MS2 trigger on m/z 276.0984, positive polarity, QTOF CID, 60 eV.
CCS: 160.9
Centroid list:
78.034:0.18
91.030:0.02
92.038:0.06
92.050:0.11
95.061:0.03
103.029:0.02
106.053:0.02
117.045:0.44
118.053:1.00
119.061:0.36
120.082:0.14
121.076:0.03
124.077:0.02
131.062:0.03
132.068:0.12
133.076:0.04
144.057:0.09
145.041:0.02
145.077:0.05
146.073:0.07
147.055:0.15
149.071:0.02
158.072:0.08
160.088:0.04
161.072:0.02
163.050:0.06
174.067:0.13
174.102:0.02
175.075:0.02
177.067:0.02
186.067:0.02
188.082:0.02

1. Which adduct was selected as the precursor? [M+H]+
2. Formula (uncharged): C13H13N3O4
3. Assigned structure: O=C(O)C1CN(C(=O)c2ccc3nccn3c2)CCO1
